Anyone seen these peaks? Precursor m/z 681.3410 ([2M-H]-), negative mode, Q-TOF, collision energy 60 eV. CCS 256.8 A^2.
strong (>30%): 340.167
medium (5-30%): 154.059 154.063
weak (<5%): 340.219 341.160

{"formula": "C19H23N3O3", "fragments": "340.167 C19H22N3O3-, 154.063 C6H8N3O2-", "smiles": "CC1(C)CCC(C(=O)N2CCC3(C2)NC(=O)NC3=O)c2ccccc21", "name": "7-(4,4-dimethyl-1,2,3,4-tetrahydronaphthalene-1-carbonyl)-1,3,7-triazaspiro[4.4]nonane-2,4-dione"}
